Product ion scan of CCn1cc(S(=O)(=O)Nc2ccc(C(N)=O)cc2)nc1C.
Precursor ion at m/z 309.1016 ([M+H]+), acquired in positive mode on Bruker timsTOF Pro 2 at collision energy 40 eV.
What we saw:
intense: 109.0769, 120.0451, 173.0386 | moderate: 92.0513, 129.0486, 136.0640, 191.0492 | faint: 81.0461, 111.0925, 200.1190
Ion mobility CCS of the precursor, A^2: 239.7
